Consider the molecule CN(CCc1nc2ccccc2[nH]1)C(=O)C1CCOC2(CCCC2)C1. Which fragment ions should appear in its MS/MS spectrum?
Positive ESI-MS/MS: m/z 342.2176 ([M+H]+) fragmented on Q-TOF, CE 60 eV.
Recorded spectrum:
|ProductMz|RA|
|---:|---:|
|65.039|2|
|67.054|3|
|77.039|6|
|79.054|9|
|81.070|11|
|91.055|4|
|92.050|21|
|93.070|8|
|95.086|5|
|119.061|3|
|121.102|3|
|133.077|51|
|145.077|100|
